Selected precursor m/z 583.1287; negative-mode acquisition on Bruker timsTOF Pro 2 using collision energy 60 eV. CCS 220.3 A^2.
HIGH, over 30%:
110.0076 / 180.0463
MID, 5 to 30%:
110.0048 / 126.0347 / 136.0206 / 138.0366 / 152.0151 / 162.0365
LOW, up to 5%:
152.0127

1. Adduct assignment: [2M-H]-
2. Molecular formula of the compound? C14H13FN2O2S
3. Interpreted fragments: 180.0463 C9H7FNO2-; 162.0365 C9H5FNO-; 152.0151 C7H3FNO2-; 136.0206 C7H3FNO-
4. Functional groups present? amide, phenol, thioether, benzene ring, pyridine, aryl fluoride
5. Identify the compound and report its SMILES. O=C(CCSc1ccccn1)Nc1cc(F)ccc1O
6. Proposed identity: N-(5-fluoro-2-hydroxyphenyl)-3-(pyridin-2-ylsulfanyl)propanamide
